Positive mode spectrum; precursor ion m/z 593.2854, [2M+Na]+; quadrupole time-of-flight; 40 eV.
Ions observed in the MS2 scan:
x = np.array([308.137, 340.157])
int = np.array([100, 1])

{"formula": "C16H19N3O2", "fragments": "308.137 C16H19N3NaO2+"}
